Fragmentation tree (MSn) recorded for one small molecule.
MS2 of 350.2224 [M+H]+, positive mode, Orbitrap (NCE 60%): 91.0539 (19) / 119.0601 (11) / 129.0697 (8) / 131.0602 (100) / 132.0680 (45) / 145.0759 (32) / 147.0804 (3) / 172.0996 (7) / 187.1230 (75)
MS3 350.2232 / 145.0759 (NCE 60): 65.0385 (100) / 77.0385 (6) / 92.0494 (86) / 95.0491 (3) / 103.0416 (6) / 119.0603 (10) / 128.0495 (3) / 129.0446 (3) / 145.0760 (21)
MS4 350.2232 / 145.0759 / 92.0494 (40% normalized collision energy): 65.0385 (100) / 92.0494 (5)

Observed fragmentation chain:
C22H28N3O+, minus C13H19NO gives C9H9N2+, minus C3H3N gives C6H6N+
{"formula": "C22H27N3O", "smiles": "C(CCc1ccccc1)C(=O)NC(CC(C)C)c1nc2ccccc2[nH]1"}
